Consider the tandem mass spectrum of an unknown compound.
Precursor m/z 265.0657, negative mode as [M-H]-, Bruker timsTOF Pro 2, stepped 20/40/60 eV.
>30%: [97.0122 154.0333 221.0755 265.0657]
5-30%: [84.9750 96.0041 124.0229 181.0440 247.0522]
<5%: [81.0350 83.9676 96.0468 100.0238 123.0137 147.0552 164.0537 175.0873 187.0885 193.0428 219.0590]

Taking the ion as [M-H]-, the neutral mass is 265.0657 + 1.0073 = 266.0730 Da.
Only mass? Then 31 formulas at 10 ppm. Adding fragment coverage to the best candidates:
C12H14N2O3S +1.7 ppm, 94%
C10H16F2N2S2 +2.6 ppm, 30%
C9H15FN2O4S -2.6 ppm, 93%
C7H15ClN6OS +5.0 ppm, 77%
C10H11FN6S -7.6 ppm, 33%
Tied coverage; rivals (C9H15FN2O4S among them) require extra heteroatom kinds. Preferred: C12H14N2O3S, +1.7 ppm, RDBE 7.
Consistent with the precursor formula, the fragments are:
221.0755 C11H13N2OS-, loss of carbon dioxide (CO2)
181.0440 C8H9N2OS-, loss of C4H4O2
154.0333 C7H8NOS-, loss of C5H5NO2
124.0229 C6H6NS-, loss of C6H7NO3
96.0041 C5H4S-, loss of C7H9N2O3
Taken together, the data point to O=C(O)CN(C(=O)c1csc(C2CC2)n1)C1CC1 (C12H14N2O3S).
